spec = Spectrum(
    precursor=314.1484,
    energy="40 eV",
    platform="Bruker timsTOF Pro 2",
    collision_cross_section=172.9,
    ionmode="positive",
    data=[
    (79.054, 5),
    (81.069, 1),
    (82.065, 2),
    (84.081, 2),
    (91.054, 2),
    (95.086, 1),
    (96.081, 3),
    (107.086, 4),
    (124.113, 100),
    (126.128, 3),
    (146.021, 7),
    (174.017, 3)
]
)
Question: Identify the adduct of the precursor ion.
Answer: [M+H]+
Question: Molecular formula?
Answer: C15H18F3N3O
Question: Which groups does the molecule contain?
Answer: amide, primary amine, pyridine, trifluoromethyl
Question: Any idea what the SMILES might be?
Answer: NC1CC12CCC(NC(=O)c1cc(C(F)(F)F)ccn1)CC2
